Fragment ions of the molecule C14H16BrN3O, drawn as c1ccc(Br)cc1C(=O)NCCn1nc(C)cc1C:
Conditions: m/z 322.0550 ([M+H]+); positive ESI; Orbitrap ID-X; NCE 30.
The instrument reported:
97.076 7 C5H9N2+; 123.091 2 C7H11N2+; 182.944 8 C7H4BrO+; 225.986 100 C9H9BrNO+; 322.055 3 C14H17BrN3O+
